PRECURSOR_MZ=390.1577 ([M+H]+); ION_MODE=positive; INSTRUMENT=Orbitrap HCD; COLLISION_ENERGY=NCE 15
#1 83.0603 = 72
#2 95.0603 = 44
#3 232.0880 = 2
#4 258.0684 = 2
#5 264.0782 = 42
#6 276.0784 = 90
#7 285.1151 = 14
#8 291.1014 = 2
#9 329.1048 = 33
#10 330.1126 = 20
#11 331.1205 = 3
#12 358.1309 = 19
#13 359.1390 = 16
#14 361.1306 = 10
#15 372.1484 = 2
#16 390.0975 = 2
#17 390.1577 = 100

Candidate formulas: C18H26ClF2N3S (+0.1 ppm), C18H20FN5O4 (+1.3 ppm), C12H21FN9O3P (+3.9 ppm), C17H31Cl2F2NS (-4.6 ppm); 50 CHNOPSFCl formulas within 5 ppm
Which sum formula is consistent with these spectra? C18H20FN5O4
What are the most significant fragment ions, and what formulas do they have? 359.1390 C17H18FN5O3+, 358.1309 C17H17FN5O3+, 329.1048 C16H14FN4O3+, 285.1151 C15H14FN4O+, 276.0784 C13H11FN3O3+, 264.0782 C12H11FN3O3+, 95.0603 C5H7N2+, 83.0603 C4H7N2+
Which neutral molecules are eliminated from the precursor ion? CH4O (methanol) to 358.1309
Sum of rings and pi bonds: 11
Class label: Naphthyridines
What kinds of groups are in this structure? carboxylic acid; primary amine; pyridine; aryl fluoride
Name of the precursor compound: Gemifloxacin
Putative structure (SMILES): CON=C1CN(c2nc3c(cc2F)c(=O)c(C(=O)O)cn3C2CC2)CC1CN
